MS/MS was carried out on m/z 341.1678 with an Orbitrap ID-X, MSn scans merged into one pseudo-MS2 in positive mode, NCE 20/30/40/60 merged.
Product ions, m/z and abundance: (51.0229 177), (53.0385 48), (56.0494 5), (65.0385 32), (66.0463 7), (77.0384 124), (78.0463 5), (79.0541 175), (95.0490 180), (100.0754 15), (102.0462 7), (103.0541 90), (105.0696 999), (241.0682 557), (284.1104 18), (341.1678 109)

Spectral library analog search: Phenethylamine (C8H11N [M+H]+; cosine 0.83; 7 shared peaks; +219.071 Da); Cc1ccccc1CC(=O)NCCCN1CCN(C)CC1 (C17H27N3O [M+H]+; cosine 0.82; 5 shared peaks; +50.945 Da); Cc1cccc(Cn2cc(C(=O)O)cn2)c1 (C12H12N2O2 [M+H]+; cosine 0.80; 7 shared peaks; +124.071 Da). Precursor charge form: [M+H]+. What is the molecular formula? C20H24N2OS. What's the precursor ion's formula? C20H25N2OS+. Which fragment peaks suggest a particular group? 77.0384 = phenyl. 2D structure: Cc1cccc(COc2ccc(C(=S)N3CCN(C)CC3)cc2)c1.
